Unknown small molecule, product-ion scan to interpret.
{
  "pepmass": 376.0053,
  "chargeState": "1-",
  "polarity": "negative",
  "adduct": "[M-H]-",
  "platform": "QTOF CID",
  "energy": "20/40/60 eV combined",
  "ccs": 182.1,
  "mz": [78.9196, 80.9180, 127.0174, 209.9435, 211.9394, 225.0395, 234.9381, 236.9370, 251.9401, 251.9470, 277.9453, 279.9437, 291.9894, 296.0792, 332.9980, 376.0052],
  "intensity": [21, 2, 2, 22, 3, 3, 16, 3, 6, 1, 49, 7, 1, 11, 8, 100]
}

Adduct [M-H]- -> M = 376.0053 + 1.0073 = 377.0126 Da
The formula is C14H12BrN5O3 (+0.6 ppm, RDBE 11).
Subformula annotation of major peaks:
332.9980 C13H10BrN4O2-, loss of isocyanic acid (CHNO)
296.0792 C14H10N5O3-, loss of hydrogen bromide (BrH)
78.9196 Br-, loss of C14H11N5O3; bromide
Structural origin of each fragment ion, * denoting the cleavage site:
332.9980 *CCC(C*)c1noc(-c2cc(Br)cc3[nH]c(=O)[nH]c23)n1
296.0792 *c1cc(-c2nc(C3CCC(=O)NC3)no2)c2[nH]c(=O)[nH]c2c1
Hit: 6-bromo-4-[3-(6-oxopiperidin-3-yl)-1,2,4-oxadiazol-5-yl]-2,3-dihydro-1H-1,3-benzodiazol-2-one, C14H12BrN5O3, O=C1CCC(c2noc(-c3cc(Br)cc4[nH]c(=O)[nH]c34)n2)CN1
